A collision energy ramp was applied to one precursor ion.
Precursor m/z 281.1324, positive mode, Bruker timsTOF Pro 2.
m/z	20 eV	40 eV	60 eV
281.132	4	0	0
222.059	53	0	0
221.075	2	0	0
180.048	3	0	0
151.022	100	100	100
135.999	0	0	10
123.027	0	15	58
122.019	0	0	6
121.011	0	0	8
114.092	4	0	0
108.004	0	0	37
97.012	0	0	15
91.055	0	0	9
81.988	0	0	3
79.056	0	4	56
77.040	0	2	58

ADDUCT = [M+H]+
FORMULA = C14H20N2O2S
SMILES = CSc1ccc(C(=O)NCCC(=O)NC(C)C)cc1
NAME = 3-{[4-(methylsulfanyl)phenyl]formamido}-N-(propan-2-yl)propanamide
